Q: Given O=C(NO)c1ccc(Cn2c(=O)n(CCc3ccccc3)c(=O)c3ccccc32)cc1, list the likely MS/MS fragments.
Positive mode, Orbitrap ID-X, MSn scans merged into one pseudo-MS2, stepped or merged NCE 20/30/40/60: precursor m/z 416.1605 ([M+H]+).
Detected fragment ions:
51.0230 71
65.0386 14
77.0386 68
78.0339 13
79.0542 8
89.0386 15
90.0464 25
91.0543 35
95.0492 58
96.0444 17
103.0542 6
104.0495 44
105.0448 10
105.0699 47
118.0413 30
119.0856 78
120.0890 45
132.0445 100
150.0552 96
383.1419 9
